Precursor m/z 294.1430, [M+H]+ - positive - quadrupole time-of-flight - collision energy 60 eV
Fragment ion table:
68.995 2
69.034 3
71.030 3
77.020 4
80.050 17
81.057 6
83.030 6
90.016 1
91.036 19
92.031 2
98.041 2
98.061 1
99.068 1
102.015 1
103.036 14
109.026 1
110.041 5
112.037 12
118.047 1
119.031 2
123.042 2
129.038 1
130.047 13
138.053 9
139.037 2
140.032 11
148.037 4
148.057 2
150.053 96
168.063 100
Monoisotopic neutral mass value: 293.1351. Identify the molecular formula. C12H18F3N3O2. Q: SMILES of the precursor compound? CC(C)(C)c1noc(CN2CCC(O)(C(F)(F)F)C2)n1.
